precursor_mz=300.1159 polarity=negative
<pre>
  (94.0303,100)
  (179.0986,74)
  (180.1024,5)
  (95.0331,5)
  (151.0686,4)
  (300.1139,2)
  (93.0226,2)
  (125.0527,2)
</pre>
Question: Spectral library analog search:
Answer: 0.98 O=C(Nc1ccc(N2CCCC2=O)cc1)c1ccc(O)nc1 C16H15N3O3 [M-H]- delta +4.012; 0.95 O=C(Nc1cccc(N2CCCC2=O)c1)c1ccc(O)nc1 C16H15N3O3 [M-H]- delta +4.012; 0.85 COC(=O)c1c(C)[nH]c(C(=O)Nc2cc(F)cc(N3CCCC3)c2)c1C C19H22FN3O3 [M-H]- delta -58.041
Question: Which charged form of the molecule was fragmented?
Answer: [M-H]-
Question: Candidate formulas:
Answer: C18H20ClNO (-0.5 ppm), C16H16FN3O2 (+1.7 ppm), C11H22F2NO4P (-7.6 ppm), C13H20FN3O2S (-9.5 ppm); 33 CHNOPSFCl formulas within 10 ppm
Question: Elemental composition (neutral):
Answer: C16H16FN3O2
Question: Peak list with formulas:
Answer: 179.0986 C10H12FN2-; 151.0686 C8H8FN2-; 94.0303 C5H4NO-
Question: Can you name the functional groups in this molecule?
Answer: amide, aniline nitrogen, benzene ring, pyridine, pyrrolidine, aryl fluoride
Question: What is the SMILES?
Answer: O=C(Nc1cc(F)cc(N2CCCC2)c1)c1ccc(O)nc1
Question: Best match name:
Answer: N-[3-fluoro-5-(pyrrolidin-1-yl)phenyl]-6-hydroxypyridine-3-carboxamide
Question: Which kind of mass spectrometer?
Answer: Bruker timsTOF Pro 2
Question: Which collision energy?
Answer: 40 eV
Question: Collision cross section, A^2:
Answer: 180.3
